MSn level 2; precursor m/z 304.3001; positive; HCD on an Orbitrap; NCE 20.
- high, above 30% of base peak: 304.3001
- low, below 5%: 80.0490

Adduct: [M]+
Formula: C21H38N+
Fragments: 80.0490 C5H6N+
Smiles: c1ccc[n+](CCCCCCCCCCCCCCCC)c1
Name: Cetylpyridinium
